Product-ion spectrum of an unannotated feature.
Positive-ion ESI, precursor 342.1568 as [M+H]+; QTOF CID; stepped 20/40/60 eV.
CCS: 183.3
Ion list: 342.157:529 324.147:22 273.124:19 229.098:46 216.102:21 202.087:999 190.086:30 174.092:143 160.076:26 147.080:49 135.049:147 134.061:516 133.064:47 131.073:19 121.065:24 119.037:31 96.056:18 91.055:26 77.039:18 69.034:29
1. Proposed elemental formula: C17H19N5O3
2. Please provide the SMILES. COc1ccc(-c2nc(CCNC(=O)C(C)n3cncn3)co2)cc1
